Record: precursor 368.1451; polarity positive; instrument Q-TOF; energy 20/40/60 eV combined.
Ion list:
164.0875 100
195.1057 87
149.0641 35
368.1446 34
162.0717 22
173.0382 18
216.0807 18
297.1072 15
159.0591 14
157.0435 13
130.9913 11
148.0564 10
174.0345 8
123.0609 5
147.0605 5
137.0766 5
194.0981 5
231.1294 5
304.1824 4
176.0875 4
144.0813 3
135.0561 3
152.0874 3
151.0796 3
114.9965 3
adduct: [M+H]+
formula: C17H22FN3O3S
smiles: Cc1cc(C2CN(S(=O)(=O)c3cn(C(C)C)cn3)CCO2)ccc1F
name: 2-(4-fluoro-3-methylphenyl)-4-{[1-(propan-2-yl)-1H-imidazol-4-yl]sulfonyl}morpholine
